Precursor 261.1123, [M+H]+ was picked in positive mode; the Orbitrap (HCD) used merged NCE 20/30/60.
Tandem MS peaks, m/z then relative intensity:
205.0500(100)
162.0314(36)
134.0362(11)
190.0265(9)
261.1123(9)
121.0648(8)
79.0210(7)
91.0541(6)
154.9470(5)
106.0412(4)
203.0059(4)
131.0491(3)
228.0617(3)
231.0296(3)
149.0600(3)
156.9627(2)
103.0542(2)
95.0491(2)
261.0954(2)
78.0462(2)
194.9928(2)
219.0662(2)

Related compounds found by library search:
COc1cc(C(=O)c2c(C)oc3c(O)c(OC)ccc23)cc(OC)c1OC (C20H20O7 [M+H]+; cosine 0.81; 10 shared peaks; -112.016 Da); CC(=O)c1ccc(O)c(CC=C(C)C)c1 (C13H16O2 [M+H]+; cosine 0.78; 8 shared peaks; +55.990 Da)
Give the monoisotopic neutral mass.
260.1049
Candidate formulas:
C6H18FN4O4P (+0.2 ppm), C15H16O4 (+0.6 ppm), C10H19F3O2S (-2.9 ppm), C8H13F5N4 (-3.9 ppm), C16H12N4 (-4.5 ppm); 11 CHNOPSFCl formulas within 5 ppm
Which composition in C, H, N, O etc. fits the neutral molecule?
C15H16O4
Ion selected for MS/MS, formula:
C15H17O4+
Neutral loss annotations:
C4H8 (butene) to 205.0500
Hallmark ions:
91.0541 = benzyl/tropylium
Classification:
Coumarins and derivatives / Hydroxycoumarins
Biosynthetic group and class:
Shikimates and Phenylpropanoids; Coumarins
Report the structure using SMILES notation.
COc1cc2ccc(=O)oc2c(CC=C(C)C)c1O
Name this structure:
Cedrelopsin
